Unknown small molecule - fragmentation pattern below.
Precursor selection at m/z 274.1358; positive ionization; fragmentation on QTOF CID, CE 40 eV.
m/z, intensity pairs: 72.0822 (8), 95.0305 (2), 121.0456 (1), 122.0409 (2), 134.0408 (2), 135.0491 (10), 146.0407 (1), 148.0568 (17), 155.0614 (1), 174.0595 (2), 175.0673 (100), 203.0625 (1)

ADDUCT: [M+H]+
FORMULA: C15H16FN3O
SMILES: O=C(Cc1ccn(-c2ccc(F)cc2)n1)N1CCCC1
